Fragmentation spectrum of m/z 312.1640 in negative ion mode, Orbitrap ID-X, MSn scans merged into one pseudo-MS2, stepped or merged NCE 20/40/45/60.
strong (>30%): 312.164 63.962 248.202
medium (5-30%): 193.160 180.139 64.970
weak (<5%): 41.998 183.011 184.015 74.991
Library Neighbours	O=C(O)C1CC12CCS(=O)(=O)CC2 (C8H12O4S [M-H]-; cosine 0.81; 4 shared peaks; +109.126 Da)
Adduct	[M-H]-
Neutral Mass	313.1712
Candidate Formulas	C16H27NO3S (+0.4 ppm), C14H29F2NS2 (+1.0 ppm), C9H27N7OS2 (-1.8 ppm), C17H20FN5 (+3.2 ppm), C10H28N5O2PS (+3.7 ppm); 11 CHNOPSFCl formulas within 5 ppm
Formula	C16H27NO3S
Diagnostic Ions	41.998 = cyanate
Smiles	O=S1(=O)CCC(NC(=O)C2CCC3CCCCC3C2)CC1
